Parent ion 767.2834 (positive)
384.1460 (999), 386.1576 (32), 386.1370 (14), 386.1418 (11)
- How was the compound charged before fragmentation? [2M+H]+
- What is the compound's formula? C22H17N5O2
- How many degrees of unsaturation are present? 17
- Instrument: Bruker timsTOF Pro 2
- Which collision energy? 20 eV
- CCS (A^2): 277.9
